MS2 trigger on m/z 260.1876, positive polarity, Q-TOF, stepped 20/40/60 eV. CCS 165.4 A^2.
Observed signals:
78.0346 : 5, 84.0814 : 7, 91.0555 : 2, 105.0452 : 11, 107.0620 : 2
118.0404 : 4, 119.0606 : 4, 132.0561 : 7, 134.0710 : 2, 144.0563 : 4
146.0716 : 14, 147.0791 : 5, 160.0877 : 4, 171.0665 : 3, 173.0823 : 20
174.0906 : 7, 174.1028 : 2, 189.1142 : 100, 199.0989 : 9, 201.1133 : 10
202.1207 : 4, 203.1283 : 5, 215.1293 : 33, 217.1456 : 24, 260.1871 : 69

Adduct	[M+H]+
Formula	C14H21N5
Smiles	CCc1nnc(N2CC(N(C)C)C2)c(C#N)c1CC
Name	3-[3-(dimethylamino)azetidin-1-yl]-5,6-diethylpyridazine-4-carbonitrile
